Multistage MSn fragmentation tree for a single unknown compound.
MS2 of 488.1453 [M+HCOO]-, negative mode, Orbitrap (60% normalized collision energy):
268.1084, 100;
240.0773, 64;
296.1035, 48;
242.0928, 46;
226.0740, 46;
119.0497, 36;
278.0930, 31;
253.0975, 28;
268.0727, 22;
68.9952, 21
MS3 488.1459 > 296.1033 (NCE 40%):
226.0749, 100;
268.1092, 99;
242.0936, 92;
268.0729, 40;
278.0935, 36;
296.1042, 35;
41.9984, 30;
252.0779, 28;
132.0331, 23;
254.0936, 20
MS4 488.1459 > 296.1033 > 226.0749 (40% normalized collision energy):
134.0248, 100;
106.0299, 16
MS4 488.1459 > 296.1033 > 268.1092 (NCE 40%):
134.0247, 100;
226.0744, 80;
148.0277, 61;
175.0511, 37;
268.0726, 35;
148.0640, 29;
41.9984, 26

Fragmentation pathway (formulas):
C26H22N3O7- -(C10H8O4)-> C16H14N3O3- -(C3H4NO)-> C13H10N2O2-
C26H22N3O7- -(C10H8O4)-> C16H14N3O3- -(CO)-> C15H14N3O2-
1. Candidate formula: C25H21N3O5
2. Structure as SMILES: c1ccc2c(c1)OC(C(=O)Nc1cccc(C(=O)Nc3ccc4c(c3)NC(=O)C(C)O4)c1)C2
